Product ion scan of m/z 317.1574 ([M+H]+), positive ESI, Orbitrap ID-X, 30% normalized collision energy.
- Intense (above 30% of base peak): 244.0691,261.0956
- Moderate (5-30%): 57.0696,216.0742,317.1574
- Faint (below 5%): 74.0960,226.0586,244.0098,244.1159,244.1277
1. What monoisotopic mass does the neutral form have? 316.1511
2. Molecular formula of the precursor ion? C14H20F3N4O+
3. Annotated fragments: 261.0956 C10H12F3N4O+, 244.0691 C10H9F3N3O+, 57.0696 C4H9+
4. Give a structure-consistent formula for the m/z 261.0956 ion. C10H12F3N4O+
5. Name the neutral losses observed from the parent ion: C4H8 (butene) to 261.0956
6. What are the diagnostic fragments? 57.0696 = butyl cation
7. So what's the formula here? C14H19F3N4O
8. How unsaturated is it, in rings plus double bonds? 6
9. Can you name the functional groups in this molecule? amide; aniline nitrogen; pyrrolidine; pyrimidine; trifluoromethyl
10. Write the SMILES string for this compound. CC(C)(C)NC(=O)C1CCN(c2nccc(C(F)(F)F)n2)C1
11. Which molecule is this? N-tert-butyl-1-[4-(trifluoromethyl)pyrimidin-2-yl]pyrrolidine-3-carboxamide
